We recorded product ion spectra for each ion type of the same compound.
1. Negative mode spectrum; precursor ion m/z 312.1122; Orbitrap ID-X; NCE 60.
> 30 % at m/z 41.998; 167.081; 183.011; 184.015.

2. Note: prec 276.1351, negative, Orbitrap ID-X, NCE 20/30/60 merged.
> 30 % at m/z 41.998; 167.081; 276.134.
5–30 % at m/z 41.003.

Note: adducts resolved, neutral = 277.1428 from 312.1122 as [M+Cl]-; 277.1424 from 276.1351 as [M-H]-.
Question: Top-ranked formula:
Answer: C14H19N3O3
Question: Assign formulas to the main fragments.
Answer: from the [M+Cl]- precursor, 41.998 CNO-
Question: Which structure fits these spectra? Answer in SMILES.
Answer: NC(=O)C1(NC(=O)c2cc(C3CC3)no2)CCCCC1
